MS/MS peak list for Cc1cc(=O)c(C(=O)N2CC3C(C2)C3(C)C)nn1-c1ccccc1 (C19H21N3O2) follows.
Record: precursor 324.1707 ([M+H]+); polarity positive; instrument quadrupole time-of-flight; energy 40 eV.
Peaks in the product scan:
dominant (30-100%): 185.0717 [C11H9N2O+] | intermediate (5-30%): 142.0531 [C9H6N2+], 213.0664 [C12H9N2O2+] | minor (0-5%): 242.0931 [C13H12N3O2+]
